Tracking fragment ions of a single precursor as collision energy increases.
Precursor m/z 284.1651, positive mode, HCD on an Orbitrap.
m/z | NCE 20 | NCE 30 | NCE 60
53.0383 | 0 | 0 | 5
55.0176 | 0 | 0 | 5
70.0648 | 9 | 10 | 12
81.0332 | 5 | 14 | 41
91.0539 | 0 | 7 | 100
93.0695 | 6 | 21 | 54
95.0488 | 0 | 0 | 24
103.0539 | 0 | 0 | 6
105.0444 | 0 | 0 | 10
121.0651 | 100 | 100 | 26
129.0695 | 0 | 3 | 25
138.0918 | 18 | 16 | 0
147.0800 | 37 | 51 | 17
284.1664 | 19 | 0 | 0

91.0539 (C7H7+) becomes the base peak at high energy, while 121.0651 (C8H9O+) holds that role at low energy.
ADDUCT	[M+H-H2O]+
FRAGMENTS	147.0800 C10H11O+, 138.0918 C8H12NO+, 129.0695 C10H9+, 121.0651 C8H9O+, 95.0488 C6H7O+, 93.0695 C7H9+, 91.0539 C7H7+, 81.0332 C5H5O+
FORMULA	C18H23NO3
SMILES	CC(O)(CNC(=O)CCCc1ccccc1)Cc1ccco1
